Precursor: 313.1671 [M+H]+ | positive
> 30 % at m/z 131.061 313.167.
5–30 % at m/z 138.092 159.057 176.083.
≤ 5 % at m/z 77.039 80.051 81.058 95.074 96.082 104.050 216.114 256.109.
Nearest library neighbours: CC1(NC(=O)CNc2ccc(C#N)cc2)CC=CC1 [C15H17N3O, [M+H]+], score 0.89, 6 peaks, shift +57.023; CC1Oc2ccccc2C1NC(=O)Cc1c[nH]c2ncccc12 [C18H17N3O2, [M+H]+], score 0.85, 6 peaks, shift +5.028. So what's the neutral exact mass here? 312.1586. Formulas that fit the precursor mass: C10H20N10S (+1.6 ppm), C16H25ClN2O2 (-2.0 ppm), C17H20N4O2 (+3.8 ppm), C9H24N6O4S (+5.9 ppm), C14H26F2O3S (+8.8 ppm); 30 CHNOPSFCl formulas within 10 ppm. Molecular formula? C17H20N4O2. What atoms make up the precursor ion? C17H21N4O2+. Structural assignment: CCC(NC(=O)Cc1c[nH]c2ncccc12)c1c(C)noc1C. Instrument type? Bruker timsTOF Pro 2. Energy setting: 20/40/60 eV combined. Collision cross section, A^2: 170.6.
